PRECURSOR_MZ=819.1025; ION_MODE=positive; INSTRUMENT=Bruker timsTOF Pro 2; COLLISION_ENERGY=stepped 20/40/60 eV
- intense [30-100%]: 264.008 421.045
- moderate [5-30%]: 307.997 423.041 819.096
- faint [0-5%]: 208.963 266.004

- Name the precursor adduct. [2M+Na]+
- What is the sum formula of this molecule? C16H16Cl2N4O4
- Compound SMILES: CCc1nc(C(=O)N2CCOCC2C(=O)O)nn1-c1c(Cl)cccc1Cl
